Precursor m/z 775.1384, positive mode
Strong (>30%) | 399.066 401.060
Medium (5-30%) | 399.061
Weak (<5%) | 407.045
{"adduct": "[2M+Na]+", "formula": "C17H17ClN4O2S", "rdbe": "11", "instrument": "Bruker timsTOF Pro 2", "collision_energy": "20 eV", "ccs": "277.7"}
